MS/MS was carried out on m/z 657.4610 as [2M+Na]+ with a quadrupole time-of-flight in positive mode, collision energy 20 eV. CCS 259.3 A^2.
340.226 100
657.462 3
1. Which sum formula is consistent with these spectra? C20H31NO2
